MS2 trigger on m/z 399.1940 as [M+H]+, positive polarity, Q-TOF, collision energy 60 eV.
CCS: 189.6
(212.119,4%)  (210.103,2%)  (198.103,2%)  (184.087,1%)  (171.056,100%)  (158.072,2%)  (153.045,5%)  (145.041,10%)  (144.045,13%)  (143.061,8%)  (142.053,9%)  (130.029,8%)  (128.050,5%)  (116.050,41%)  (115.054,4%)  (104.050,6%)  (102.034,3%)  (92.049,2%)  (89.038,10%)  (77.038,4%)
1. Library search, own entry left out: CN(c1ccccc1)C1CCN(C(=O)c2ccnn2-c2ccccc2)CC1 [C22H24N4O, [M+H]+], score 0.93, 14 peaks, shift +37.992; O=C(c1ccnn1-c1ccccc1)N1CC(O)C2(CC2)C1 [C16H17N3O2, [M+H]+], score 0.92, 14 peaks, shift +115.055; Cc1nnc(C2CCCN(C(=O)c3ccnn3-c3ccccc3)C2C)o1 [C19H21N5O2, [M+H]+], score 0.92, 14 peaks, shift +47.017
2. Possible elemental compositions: C23H22N6O (+3.0 ppm), C12H30N8O3S2 (-3.8 ppm), C11H26F4N6O5 (-8.4 ppm), C18H31N4O2PS (-9.6 ppm); 94 CHNOPSFCl formulas within 10 ppm
3. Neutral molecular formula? C23H22N6O
4. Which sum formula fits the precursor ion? C23H23N6O+
5. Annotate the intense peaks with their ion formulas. 212.119 C13H14N3+; 171.056 C10H7N2O+; 153.045 C10H5N2+; 145.041 C8H5N2O+; 143.061 C9H7N2+; 142.053 C9H6N2+; 128.050 C9H6N+; 77.038 C6H5+
6. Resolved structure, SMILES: O=C(c1ccnn1-c1ccccc1)N1CCCC(c2n[nH]c(-c3ccccc3)n2)C1
